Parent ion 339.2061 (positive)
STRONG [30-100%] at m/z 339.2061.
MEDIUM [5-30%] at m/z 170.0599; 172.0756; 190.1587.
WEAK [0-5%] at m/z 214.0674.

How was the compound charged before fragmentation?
[M+H]+
What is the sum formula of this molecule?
C21H26N2O2
Structure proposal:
CCc1ccc(C2CCCN(C(=O)CCc3ccc(=O)[nH]c3)C2)cc1
MS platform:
Orbitrap ID-X
CE:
20% (normalized)
